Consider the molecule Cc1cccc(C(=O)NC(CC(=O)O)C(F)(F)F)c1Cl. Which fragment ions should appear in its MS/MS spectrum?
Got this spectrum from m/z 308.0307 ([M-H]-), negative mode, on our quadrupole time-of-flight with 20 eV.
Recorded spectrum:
30-100%: 168.022,244.034,308.030. 5-30%: 139.001,224.028.
CCS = 238.9
